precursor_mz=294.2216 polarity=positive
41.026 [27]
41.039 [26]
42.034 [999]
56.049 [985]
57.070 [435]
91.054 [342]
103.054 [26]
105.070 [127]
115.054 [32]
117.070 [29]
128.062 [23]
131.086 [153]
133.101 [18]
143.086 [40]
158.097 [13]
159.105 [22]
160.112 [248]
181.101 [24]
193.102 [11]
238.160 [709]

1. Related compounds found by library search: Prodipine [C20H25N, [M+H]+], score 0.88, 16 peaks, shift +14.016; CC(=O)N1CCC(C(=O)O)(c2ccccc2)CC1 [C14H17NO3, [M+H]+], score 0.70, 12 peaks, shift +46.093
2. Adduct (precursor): [M+H]+
3. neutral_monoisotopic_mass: 293.2143
4. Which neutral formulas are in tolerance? C21H27N (-0.1 ppm), C13H31N3O2S (+2.1 ppm), C18H28FNO (-4.0 ppm); 4 CHNOPSFCl formulas within 5 ppm
5. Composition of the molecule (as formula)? C21H27N
6. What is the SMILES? CC(C)(C)N1CCC(c2ccccc2)(c2ccccc2)CC1
7. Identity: Budipine
8. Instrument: Orbitrap ID-X
9. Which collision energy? 60% (normalized)
